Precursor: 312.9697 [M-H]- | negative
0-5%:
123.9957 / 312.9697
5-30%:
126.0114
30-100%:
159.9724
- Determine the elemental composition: C13H9Cl3N2O
- Assign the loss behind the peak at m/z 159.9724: C7H4ClNO
- To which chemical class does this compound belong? Halobenzenes
- Which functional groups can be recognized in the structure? urea; benzene ring; aryl chloride
- Translate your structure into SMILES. O=C(Nc1ccc(Cl)cc1)Nc1ccc(Cl)c(Cl)c1
- Name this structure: Triclocarban
- Instrument: Orbitrap ID-X
- Collision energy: stepped or merged NCE 15/20/60
